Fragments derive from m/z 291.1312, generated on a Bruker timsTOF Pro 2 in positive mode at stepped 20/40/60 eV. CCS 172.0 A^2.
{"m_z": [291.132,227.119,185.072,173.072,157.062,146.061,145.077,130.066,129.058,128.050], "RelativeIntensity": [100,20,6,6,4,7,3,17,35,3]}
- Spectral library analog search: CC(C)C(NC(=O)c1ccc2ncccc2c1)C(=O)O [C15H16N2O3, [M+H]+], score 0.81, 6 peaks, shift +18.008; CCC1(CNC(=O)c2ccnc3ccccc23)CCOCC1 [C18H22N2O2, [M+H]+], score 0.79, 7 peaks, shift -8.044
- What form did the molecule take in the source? [M+H]+
- Formula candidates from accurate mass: C16H16F2N2O (+2.9 ppm), C15H21ClF2O (-3.4 ppm), C12H23N2O2PS (+7.4 ppm); 27 CHNOPSFCl formulas within 10 ppm
- Best-fit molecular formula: C16H16F2N2O
- Formula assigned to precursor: C16H17F2N2O+
- Functional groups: amide; benzene ring; pyridine
- Putative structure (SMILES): O=C(NCCC1CC(F)(F)C1)c1ccnc2ccccc12
